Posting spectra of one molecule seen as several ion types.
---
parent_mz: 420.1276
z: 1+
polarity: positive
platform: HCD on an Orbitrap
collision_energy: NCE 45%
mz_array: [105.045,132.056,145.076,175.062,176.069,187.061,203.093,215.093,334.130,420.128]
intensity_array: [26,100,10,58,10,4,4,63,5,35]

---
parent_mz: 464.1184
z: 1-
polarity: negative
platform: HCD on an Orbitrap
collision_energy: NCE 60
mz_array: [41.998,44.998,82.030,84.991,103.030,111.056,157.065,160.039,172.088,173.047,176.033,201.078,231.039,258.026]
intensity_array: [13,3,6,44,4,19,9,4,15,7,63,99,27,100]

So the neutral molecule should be 419.1203 from 420.1276 as [M+H]+; 419.1202 from 464.1184 as [M+HCOO]-.
{"formula": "C19H16F3N5O3", "fragments": "from the [M+H]+ precursor, 334.130 C18H16N5O2+, 215.093 C11H11N4O+, 203.093 C10H11N4O+, 187.061 C9H7N4O+, 175.062 C8H7N4O+", "smiles": "O=C(Cn1nc(-c2cccnc2)n(C2CC2)c1=O)Nc1ccc(OC(F)(F)F)cc1"}
